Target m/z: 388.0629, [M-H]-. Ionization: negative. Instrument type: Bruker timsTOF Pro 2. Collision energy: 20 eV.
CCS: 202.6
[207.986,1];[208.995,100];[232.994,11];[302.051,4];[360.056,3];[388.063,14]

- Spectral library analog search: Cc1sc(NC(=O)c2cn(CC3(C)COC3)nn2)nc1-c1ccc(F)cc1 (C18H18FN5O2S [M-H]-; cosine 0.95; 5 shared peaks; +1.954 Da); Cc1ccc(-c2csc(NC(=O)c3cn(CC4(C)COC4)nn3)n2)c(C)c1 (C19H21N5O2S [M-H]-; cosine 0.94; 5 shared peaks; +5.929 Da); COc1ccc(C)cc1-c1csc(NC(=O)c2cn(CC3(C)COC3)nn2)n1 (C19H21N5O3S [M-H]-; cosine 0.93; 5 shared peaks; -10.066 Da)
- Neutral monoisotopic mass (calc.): 389.0713
- Based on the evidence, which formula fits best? C17H16ClN5O2S
- SMILES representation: c1cccc(-c2csc(NC(=O)c3cn(CC4(C)COC4)nn3)n2)c1Cl
